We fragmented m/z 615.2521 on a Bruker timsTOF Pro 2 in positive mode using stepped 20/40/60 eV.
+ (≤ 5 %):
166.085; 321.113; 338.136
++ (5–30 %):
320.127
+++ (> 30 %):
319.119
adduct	[2M+Na]+
formula	C13H20N4O2S
fragments	319.119 C13H20N4NaO2S+
smiles	Cc1nn(C)c(C)c1S(=O)(=O)N(CCC#N)CC1CC1
name	N-(2-cyanoethyl)-N-(cyclopropylmethyl)-1,3,5-trimethyl-1H-pyrazole-4-sulfonamide
